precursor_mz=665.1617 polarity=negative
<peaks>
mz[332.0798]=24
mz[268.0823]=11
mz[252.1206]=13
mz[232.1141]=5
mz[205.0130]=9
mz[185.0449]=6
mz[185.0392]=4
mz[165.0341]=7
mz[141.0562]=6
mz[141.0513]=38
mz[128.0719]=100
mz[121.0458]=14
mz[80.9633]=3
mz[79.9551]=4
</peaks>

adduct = [2M-H]-
formula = C14H17F2NO4S
rdbe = 6
smiles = O=C(O)C1CCCCN1S(=O)(=O)Cc1ccc(C(F)F)cc1
instrument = Bruker timsTOF Pro 2
collision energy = 60 eV
ccs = 242.1
